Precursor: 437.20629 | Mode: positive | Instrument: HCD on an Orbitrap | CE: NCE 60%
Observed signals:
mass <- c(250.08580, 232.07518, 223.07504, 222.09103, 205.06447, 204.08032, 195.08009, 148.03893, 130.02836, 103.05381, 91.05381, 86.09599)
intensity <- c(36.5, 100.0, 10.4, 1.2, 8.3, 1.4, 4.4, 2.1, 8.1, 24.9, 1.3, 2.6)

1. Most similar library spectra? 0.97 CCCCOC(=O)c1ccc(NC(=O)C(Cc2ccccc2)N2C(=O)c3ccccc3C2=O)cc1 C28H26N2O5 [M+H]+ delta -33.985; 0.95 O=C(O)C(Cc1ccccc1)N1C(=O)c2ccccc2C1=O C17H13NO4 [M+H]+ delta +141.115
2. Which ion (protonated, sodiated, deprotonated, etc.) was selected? [M+H]+
3. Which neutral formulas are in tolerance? C15H26F2N8O5 (-0.9 ppm), C13H35Cl2N8O2P (-1.7 ppm), C25H28N2O5 (-1.9 ppm), C19H26F2N8S (+4.8 ppm); 76 CHNOPSFCl formulas within 5 ppm
4. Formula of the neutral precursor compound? C25H28N2O5
5. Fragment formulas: 250.08580 C16H12NO2+, 232.07518 C16H10NO+, 103.05381 C8H7+
6. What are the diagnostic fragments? 86.09599 = leucine/isoleucine immonium
7. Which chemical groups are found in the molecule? ester, amide, imide, benzene ring
8. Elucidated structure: C(=O)(NC(CC(C)C)C(=O)OCC)C(Cc1ccccc1)N1C(=O)c2ccccc2C1=O
